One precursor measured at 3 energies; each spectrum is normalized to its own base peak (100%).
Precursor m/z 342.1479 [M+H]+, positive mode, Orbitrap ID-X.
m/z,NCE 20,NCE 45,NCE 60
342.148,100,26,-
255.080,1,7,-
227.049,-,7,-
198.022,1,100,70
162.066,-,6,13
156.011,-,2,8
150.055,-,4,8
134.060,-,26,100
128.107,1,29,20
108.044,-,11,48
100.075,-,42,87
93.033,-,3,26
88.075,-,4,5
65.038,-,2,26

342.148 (C15H24N3O4S+) rules the low-energy spectrum, and 134.060 (C8H8NO+) rules the high-energy one.
Main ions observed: 198.022 C8H8NO3S+; 134.060 C8H8NO+; 128.107 C7H14NO+; 100.075 C5H10NO+; 65.038 C5H5+. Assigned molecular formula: C15H23N3O4S. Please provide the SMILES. CC(=O)Nc1ccc(S(=O)(=O)NCCCN2CCOCC2)cc1.
